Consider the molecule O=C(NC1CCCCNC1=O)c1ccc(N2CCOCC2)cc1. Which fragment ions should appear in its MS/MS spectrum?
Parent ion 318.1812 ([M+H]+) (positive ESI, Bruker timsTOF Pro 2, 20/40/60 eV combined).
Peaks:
190.0869 100
318.1820 27
91.0546 6
146.0603 6
118.0654 4
117.0573 3
84.0811 3
162.0917 2
132.0808 2
207.1127 2
